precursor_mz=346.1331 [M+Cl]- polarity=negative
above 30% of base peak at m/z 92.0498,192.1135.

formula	C18H21N3O2
precursor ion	C18H21ClN3O2-
smiles	Cc1ccc(C(=O)NCCCNC(=O)Cc2ccccc2)cn1
instrument	Orbitrap ID-X
collision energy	NCE 60
